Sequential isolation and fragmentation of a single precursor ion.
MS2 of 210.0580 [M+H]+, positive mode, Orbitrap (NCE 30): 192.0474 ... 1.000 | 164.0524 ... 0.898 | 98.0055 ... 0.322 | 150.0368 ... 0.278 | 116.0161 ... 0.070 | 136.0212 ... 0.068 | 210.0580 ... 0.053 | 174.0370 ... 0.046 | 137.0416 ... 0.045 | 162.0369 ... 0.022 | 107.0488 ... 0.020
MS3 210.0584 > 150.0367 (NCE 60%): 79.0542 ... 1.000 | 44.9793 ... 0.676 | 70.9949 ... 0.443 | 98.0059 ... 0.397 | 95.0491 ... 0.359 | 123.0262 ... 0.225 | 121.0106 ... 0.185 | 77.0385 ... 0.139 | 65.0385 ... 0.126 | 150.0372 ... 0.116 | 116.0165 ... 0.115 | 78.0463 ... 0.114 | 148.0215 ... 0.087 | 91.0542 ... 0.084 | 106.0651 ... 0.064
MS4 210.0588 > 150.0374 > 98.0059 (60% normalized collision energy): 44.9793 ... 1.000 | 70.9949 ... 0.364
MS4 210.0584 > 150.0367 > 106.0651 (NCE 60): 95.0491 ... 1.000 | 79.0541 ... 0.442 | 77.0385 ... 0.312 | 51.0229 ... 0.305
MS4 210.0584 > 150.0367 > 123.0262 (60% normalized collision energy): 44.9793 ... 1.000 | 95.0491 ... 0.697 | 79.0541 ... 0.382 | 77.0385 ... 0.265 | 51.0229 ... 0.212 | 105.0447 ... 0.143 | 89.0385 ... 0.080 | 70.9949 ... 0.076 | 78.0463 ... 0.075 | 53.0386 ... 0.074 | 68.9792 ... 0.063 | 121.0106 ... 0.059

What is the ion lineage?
C10H12NO2S+ -(C2H4O2)-> C8H8NS+ -(C4H4)-> C4H4NS+
C10H12NO2S+ -(C2H4O2)-> C8H8NS+ -(CS)-> C7H8N+
C10H12NO2S+ -(C2H4O2)-> C8H8NS+ -(CHN)-> C7H7S+
1. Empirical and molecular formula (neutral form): C10H11NO2S
2. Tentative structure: OC(=O)C1C2CCC1(c1cscn1)C2
